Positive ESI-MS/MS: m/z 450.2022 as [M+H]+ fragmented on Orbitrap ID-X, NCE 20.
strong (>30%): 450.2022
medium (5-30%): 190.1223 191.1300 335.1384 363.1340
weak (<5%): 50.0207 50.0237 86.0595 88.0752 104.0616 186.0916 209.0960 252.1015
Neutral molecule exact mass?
449.1951
Q: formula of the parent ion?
C25H28N3O5+
Which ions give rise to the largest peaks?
363.1340 C21H19N2O4+, 335.1384 C20H19N2O3+, 252.1015 C16H14NO2+, 209.0960 C15H13O+, 191.1300 C12H17NO+, 190.1223 C12H16NO+, 104.0616 C8H8+, 86.0595 C4H8NO+
Interpret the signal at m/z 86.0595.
C4H8NO+
Which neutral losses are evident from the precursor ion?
C4H9NO (morpholine) to 363.1340
Elemental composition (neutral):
C25H27N3O5
Calc. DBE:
14
Structural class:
Organoheterocyclic compounds / Isoindoles and derivatives
Key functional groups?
lactam; imide; tertiary amine; benzene ring; morpholine
Q: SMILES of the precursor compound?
O=C1CCC(N2Cc3c(OCc4ccc(CN5CCOCC5)cc4)cccc3C2=O)C(=O)N1
Name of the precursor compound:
Iberdomide
